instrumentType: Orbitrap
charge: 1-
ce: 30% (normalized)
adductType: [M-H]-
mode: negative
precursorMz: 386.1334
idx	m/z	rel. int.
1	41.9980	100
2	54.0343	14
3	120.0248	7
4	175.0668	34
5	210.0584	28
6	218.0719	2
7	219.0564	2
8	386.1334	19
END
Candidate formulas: C12H21ClF3N7O2 (+2.4 ppm), C20H22FN3O2S (-2.6 ppm), C12H23F2N5O5S (+4.9 ppm); 59 CHNOPSFCl formulas within 5 ppm
Predicted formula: C20H22FN3O2S
Motif-indicating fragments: 41.9980 = cyanate
Give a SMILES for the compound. Cn1nc(-c2ccc(F)cc2)cc1C(=O)NCCC(CCO)c1cccs1
